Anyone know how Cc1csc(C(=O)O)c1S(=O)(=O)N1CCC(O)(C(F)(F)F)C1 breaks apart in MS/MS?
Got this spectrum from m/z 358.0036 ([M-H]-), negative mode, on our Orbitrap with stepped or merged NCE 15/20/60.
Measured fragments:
160.9734(100) [C5H5O2S2-]  97.0112(88) [C5H5S-]  244.0107(37) [C9H10NO3S2-]  314.0139(35) [C10H11F3NO3S2-]  68.9953(17) [CF3-]  56.9800(3)  82.0293(3) [C4H4NO-]
